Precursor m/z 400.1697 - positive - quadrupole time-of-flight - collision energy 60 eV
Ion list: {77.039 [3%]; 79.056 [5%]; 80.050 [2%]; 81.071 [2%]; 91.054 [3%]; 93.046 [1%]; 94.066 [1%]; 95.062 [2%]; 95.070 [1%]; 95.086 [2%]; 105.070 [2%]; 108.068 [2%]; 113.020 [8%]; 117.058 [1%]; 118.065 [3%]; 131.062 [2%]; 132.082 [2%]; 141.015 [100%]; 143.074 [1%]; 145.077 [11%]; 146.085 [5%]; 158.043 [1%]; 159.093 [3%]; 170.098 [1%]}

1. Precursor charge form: [M+H]+
2. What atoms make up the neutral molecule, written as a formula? C19H19F2N7O
3. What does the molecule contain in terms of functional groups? amide, aniline nitrogen, benzene ring, pyrrolidine, aryl fluoride
4. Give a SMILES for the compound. O=C(NCC12CCCC1CN(c1ccc3nnnn3n1)C2)c1c(F)cccc1F
